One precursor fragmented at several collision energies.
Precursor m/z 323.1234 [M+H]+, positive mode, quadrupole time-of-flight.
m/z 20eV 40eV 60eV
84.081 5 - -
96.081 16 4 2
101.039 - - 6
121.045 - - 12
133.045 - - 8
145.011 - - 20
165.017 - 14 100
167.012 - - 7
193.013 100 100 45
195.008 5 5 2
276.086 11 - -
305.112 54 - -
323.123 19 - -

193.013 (C10H6FOS+) is most intense at low collision energy but is overtaken by 165.017 (C9H6FS+) at high collision energy.
FRAGMENTS	305.112 C16H18FN2OS+, 276.086 C15H15FNOS+, 193.013 C10H6FOS+, 165.017 C9H6FS+, 145.011 C9H5S+, 96.081 C6H10N+
FORMULA	C16H19FN2O2S
SMILES	Cc1c(C(=O)N2CCC(O)(CN)CC2)sc2cc(F)ccc12
